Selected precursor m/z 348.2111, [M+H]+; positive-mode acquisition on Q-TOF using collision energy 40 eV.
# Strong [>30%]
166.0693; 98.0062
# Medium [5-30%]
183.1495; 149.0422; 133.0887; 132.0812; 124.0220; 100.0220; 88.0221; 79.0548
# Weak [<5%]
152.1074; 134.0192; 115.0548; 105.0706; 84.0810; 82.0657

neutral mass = 347.2031
precursor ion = C19H30N3OS+
formula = C19H29N3OS
smiles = O=C1CCCCN1C1CCN(Cc2cnc(C3CCCC3)s2)CC1
